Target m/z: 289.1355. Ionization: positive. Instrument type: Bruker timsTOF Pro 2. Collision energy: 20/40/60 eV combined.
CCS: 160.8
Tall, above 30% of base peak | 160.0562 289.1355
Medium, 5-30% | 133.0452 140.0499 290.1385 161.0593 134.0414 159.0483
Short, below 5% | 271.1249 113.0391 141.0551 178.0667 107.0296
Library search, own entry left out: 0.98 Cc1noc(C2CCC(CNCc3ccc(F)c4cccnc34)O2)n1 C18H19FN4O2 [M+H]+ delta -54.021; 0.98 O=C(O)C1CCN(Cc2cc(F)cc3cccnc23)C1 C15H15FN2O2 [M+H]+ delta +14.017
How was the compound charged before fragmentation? [M+H]+
Candidate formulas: C9H17FN8S (+0.5 ppm), C16H17FN2O2 (+2.8 ppm), C14H22FO3P (-2.9 ppm), C13H21FN2O2S (-8.9 ppm); 26 CHNOPSFCl formulas within 10 ppm
What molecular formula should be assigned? C16H17FN2O2
Assign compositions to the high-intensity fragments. 160.0562 C10H7FN+; 159.0483 C10H6FN+; 140.0499 C10H6N+
Candidate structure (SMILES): O=C(O)C1CCCN(Cc2cc(F)cc3cccnc23)C1
Name: 1-[(6-fluoroquinolin-8-yl)methyl]piperidine-3-carboxylic acid
